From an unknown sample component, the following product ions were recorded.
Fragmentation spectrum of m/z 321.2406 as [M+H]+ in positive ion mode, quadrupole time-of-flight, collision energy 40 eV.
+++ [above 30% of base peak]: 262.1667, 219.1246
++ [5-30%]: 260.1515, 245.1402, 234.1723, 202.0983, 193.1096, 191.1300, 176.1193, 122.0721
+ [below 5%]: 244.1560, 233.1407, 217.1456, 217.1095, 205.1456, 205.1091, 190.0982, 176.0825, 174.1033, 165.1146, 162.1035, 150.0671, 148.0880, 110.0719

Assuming [M+H]+, subtracting the adduct gives 321.2406 - 1.0073 = 320.2333 Da for the neutral.
10 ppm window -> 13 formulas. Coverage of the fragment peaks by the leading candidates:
C16H28N6O +2.7 ppm, 93%
C16H36N2S2 +4.2 ppm, 78%
C15H32N2O5 +6.9 ppm, 77%
The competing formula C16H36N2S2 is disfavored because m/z 234.1723, explained by C16H28N6O as C12H20N5+, is not a subformula ion of it.
Consensus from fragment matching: C16H28N6O (+2.7 ppm error, RDBE 6).
Fragment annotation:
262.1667 C13H20N5O+, loss of C3H9N
260.1515 C13H18N5O+, loss of C3H11N
234.1723 C12H20N5+, loss of C4H9NO
219.1246 C11H15N4O+, loss of C5H14N2
193.1096 C9H13N4O+, loss of C7H16N2
191.1300 C10H15N4+, loss of C6H14N2O
176.1193 C10H14N3+, loss of C6H15N3O
Rough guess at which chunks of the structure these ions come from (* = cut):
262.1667 *C(=O)N1CCCC(c2cc(N3CCNCC3)[nH]n2)C1
260.1515 *C(=O)N1CCCC(c2cc(N3CCNCC3)[nH]n2)C1
234.1723 *N1CCCC(c2cc(N3CCNCC3)[nH]n2)C1
Conclusion: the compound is CCN(C)C(=O)N1CCCC(c2cc(N3CCNCC3)[nH]n2)C1, formula C16H28N6O.
